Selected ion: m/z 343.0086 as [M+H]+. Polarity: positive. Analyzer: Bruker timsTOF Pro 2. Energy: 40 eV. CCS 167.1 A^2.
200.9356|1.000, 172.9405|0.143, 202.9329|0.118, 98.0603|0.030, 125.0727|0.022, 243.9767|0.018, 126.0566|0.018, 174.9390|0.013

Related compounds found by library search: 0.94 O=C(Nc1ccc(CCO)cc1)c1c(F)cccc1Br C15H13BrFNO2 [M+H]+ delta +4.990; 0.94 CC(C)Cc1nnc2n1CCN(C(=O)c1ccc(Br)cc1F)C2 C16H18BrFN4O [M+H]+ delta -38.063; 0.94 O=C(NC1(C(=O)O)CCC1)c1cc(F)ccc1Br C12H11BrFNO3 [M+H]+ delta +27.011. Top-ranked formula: C13H12BrFN2O3. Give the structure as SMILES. C1CC(=O)N(CCNC(=O)c2cc(Br)ccc2F)C1=O.
